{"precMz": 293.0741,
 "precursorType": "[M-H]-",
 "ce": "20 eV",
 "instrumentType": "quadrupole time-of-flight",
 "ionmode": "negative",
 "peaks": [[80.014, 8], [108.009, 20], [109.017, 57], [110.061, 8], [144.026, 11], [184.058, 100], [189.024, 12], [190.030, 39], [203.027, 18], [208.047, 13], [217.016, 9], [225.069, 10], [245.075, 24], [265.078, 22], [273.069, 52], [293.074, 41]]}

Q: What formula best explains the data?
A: C14H12F2N2O3
Q: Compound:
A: 1-(6,7-difluoro-2-methyl-3,4-dihydro-2H-1,4-benzoxazin-4-yl)-2-(1,2-oxazol-3-yl)ethan-1-one
Q: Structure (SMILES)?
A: CC1CN(C(=O)Cc2ccon2)c2cc(F)c(F)cc2O1
